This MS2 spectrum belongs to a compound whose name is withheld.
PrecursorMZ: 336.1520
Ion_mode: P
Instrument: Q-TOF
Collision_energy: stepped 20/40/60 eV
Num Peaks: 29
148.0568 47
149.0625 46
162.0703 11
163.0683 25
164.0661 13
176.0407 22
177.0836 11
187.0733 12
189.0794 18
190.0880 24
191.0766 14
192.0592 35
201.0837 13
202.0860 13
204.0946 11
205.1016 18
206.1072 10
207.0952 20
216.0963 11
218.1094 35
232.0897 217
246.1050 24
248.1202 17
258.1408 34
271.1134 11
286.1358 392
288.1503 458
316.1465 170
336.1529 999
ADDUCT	[M+H]+
FORMULA	C17H19F2N3O2
SMILES	Cc1cc(C)n(-c2ccc(NC(=O)C3(F)CCOCC3)cc2F)n1
NAME	N-[4-(3,5-dimethyl-1H-pyrazol-1-yl)-3-fluorophenyl]-4-fluorooxane-4-carboxamide
